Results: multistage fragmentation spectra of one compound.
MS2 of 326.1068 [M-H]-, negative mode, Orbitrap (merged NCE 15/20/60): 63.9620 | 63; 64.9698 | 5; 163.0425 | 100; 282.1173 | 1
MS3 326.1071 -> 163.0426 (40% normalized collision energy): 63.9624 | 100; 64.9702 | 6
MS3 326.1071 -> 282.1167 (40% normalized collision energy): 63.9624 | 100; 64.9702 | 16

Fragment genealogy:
C15H20NO5S- -(C9H9NO2)-> C6H11O3S-
C15H20NO5S- -(CO2)-> C14H20NO3S-
{"formula": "C15H21NO5S", "smiles": "Cc1cccc(C(NS(=O)(=O)CC2CCCCO2)C(=O)O)c1", "name": "2-(3-methylphenyl)-2-[(oxan-2-yl)methanesulfonamido]acetic acid"}
